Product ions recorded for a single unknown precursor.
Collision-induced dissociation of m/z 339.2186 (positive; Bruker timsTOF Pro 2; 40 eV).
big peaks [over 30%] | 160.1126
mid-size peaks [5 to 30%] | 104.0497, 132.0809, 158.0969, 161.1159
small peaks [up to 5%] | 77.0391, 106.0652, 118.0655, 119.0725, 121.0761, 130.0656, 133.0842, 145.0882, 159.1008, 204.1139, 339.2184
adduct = [M+H]+
neutral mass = 338.2107
precursor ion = C20H27N4O+
fragments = 160.1126 C11H14N+; 158.0969 C11H12N+; 132.0809 C9H10N+
formula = C20H26N4O
rdbe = 10
groups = amide, aniline nitrogen, benzene ring, pyridine, piperidine
smiles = CN(C)c1ccnc(C(=O)N(C)C2CCCN(c3ccccc3)C2)c1
